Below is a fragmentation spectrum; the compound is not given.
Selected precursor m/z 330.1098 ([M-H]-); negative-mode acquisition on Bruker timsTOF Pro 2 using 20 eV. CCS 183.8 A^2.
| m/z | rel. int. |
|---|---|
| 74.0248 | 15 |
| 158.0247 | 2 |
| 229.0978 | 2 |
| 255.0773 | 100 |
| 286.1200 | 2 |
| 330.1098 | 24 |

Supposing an [M-H]- ion, M works out to 330.1098 + 1.0073 = 331.1171 Da.
Formula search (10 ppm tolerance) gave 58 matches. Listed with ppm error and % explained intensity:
C16H17N3O5 +0.8 ppm, 100%
C14H19F2N3O2S +1.4 ppm, 100%
C10H18N7O4P +3.9 ppm, 100%
C14H14FN7O2 -6.7 ppm, 100%
Rather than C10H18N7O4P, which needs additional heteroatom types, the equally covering C16H17N3O5 is selected (+0.8 ppm, RDBE 10).
Going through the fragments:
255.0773 C14H11N2O3-, loss of glycine (C2H5NO2)
74.0248 C2H4NO2-, loss of C14H12N2O3; glycinate
Pretty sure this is Cc1nc(C)c(C(=O)Nc2ccc(CC(=O)NCC(=O)O)cc2)o1 - formula checks out as C16H17N3O5.
